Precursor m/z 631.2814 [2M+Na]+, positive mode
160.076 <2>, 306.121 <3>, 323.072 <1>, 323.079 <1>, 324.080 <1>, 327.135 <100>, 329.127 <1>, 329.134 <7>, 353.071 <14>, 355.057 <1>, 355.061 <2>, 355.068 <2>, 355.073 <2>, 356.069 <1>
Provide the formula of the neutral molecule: C13H24N2O4S. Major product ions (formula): 327.135 C13H24N2NaO4S+. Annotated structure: CCC1CN(C(=O)C2CCCCN2S(C)(=O)=O)CCO1. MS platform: Bruker timsTOF Pro 2. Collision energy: 40 eV. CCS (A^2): 240.7.
